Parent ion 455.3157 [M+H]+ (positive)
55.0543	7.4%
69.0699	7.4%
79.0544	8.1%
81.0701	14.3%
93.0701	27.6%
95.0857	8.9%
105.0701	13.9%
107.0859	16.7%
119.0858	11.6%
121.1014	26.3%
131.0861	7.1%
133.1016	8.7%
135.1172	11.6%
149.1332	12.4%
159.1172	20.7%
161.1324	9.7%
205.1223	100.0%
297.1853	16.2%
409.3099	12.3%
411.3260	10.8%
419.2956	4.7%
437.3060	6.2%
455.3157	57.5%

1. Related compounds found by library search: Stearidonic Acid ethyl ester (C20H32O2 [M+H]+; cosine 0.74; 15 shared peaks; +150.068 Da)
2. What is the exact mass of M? 454.3083
3. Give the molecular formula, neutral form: C29H42O4
4. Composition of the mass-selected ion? C29H43O4+
5. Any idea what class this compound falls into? Lipids and lipid-like molecules > Steroids and steroid derivatives
6. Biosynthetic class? Terpenoids; Steroids
7. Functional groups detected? carboxylic acid; ketone; steroid-type tetracycle
8. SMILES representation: C=C(CCC(C)C1CCC2C3=C(C(=O)CC21C)C1(C)CCC(=O)C(C)C1CC3)C(C)C(=O)O
9. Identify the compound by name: Antcin A
10. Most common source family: Polyporaceae
11. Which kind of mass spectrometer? Orbitrap ID-X
12. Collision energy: NCE 20/30/60 merged
